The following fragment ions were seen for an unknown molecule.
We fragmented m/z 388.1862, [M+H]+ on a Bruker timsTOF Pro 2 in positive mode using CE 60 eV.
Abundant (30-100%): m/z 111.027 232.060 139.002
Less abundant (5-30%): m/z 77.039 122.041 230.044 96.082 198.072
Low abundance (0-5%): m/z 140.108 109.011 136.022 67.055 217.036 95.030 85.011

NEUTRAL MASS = 387.1781
PRECURSOR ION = C21H27FN3OS+
FORMULA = C21H26FN3OS
RDBE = 10
SMILES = c1cc(F)ccc1-c1nc2c(s1)C(NC(=O)CC1CCN(C)CC1)CCC2
